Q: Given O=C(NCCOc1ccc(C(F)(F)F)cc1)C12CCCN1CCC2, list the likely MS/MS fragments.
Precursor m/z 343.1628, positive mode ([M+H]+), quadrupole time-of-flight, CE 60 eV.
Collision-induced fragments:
strong (>30%): 110.0970
medium (5-30%): 108.0813
weak (<5%): 82.0653
